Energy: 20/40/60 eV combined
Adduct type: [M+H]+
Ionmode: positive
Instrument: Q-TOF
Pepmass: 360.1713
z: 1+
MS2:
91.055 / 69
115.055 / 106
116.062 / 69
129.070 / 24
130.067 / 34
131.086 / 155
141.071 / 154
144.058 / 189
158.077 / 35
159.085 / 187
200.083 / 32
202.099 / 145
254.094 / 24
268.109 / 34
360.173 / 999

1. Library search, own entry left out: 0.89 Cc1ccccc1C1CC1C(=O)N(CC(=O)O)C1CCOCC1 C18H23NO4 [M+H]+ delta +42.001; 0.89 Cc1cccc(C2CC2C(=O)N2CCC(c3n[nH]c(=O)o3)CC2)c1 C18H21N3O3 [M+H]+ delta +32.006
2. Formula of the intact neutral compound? C22H21N3O2
3. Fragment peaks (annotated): 202.099 C11H12N3O+; 141.071 C11H9+; 131.086 C10H11+
4. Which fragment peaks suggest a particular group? 91.055 = benzyl/tropylium
5. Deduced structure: Cc1cccc(C2CC2C(=O)Nc2ccc(Oc3nccc(C)n3)cc2)c1
